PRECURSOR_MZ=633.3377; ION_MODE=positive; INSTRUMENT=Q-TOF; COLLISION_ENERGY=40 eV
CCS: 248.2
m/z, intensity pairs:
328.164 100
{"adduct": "[2M+Na]+", "formula": "C16H23N3O3", "fragments": "328.164 C16H23N3NaO3+"}
